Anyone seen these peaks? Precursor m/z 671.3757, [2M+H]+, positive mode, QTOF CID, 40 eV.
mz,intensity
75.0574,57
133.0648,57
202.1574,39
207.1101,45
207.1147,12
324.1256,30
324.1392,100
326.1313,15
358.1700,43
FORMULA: C17H25N3O4
FRAGMENTS: 207.1147 C11H15N2O2+, 133.0648 C9H9O+
SMILES: O=C(NCC(=O)NC1CCOc2ccccc21)NC(CC)COC
NAME: N-(3,4-dihydro-2H-1-benzopyran-4-yl)-2-{[(1-methoxybutan-2-yl)carbamoyl]amino}acetamide
